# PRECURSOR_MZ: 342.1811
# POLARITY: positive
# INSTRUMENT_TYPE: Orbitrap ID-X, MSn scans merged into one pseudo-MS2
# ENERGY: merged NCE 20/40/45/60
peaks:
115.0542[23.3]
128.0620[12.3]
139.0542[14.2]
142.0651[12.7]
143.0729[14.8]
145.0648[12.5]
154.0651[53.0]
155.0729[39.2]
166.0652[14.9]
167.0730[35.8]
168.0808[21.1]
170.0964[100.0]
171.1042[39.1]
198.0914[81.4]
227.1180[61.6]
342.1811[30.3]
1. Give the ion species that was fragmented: [M+H]+
2. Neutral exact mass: 341.1739
3. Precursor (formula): C19H24N3O3+
4. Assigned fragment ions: 227.1180 C14H15N2O+, 198.0914 C13H12NO+, 171.1042 C12H13N+, 170.0964 C12H12N+, 168.0808 C12H10N+, 167.0730 C12H9N+, 155.0729 C11H9N+, 154.0651 C11H8N+
5. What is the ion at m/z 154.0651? C11H8N+
6. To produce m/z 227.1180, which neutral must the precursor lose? C5H9NO2
7. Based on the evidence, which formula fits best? C19H23N3O3
8. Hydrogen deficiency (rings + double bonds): 10
9. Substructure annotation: amide, benzene ring, pyridine, morpholine
10. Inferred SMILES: CCc1nc2ccccc2c(C(=O)NCC(=O)N2CCOCC2)c1C
